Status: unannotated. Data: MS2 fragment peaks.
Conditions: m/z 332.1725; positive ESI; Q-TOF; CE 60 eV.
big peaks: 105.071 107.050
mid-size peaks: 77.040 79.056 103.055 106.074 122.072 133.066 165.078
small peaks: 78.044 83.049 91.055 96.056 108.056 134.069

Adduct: [M+H]+
Neutral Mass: 331.1644
Precursor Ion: C16H22N5O3+
Fragments: 165.078 C7H9N4O+, 133.066 C9H9O+, 122.072 C6H8N3+, 107.050 C7H7O+, 105.071 C8H9+, 103.055 C8H7+, 79.056 C6H7+, 77.040 C6H5+
Diagnostic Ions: 91.055 = benzyl/tropylium; 77.040 = phenyl
Formula: C16H21N5O3
Rdbe: 9
Groups: alcohol; urea; benzene ring
Smiles: O=C(NCc1ccccc1OCCO)NC1CCc2ncnn2C1
Name: 1-{[2-(2-hydroxyethoxy)phenyl]methyl}-3-{5H,6H,7H,8H-[1,2,4]triazolo[1,5-a]pyridin-6-yl}urea
